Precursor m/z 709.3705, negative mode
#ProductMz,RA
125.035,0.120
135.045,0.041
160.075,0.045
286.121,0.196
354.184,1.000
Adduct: [2M-H]-
Formula: C20H25N3O3
Fragments: 354.184 C20H24N3O3-; 286.121 C15H16N3O3-; 160.075 C10H10NO-
Smiles: Cc1cc(C(=O)N2CCOC(c3cccc(O)c3)C2)nn1C(C)C1CC1
Instrument: Bruker timsTOF Pro 2
Collision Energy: 60 eV
Ccs: 263.8
